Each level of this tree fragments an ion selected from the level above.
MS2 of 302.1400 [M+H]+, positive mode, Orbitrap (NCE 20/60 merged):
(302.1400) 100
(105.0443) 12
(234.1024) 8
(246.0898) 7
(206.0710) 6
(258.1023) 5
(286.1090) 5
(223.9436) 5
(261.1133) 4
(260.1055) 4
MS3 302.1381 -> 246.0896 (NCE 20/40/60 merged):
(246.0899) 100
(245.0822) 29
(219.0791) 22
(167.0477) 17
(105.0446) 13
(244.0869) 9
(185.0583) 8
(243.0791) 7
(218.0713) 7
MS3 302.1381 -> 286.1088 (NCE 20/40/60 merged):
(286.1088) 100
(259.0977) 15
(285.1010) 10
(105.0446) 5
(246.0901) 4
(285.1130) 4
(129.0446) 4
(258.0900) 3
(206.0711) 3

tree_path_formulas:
C18H16N5+ -(CH4)-> C17H12N5+
- Which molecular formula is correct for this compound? C18H15N5
- Give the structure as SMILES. Cc1cc(C)n(-c2nc(-c3cccnc3)nc3ccccc23)n1
